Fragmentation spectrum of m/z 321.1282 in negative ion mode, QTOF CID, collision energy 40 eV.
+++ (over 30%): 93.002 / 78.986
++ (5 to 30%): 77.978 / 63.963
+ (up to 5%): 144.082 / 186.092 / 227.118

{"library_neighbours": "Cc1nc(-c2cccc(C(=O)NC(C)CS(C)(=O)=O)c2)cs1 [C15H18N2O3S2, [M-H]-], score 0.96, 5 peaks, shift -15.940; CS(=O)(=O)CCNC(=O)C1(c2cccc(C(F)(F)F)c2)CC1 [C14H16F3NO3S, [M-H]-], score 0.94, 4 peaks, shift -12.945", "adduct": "[M-H]-", "candidate_formulas": "C16H22N2O3S (+1.1 ppm), C11H17F3N6O2 (-3.2 ppm), C18H20F2O3 (-8.0 ppm), C13H23ClF4O2 (+10.0 ppm); 45 CHNOPSFCl formulas within 10 ppm", "formula": "C16H22N2O3S", "smiles": "CC(C)(CS(C)(=O)=O)NC(=O)c1ccc(C(C)(C)C#N)cc1"}
